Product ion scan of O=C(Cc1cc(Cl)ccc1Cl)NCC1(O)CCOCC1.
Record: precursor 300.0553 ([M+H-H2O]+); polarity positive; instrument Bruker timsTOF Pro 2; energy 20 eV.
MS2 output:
s, > 30 % | 97.066 300.056 270.045 203.998 114.092 84.082 158.977
Collision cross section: 170.2
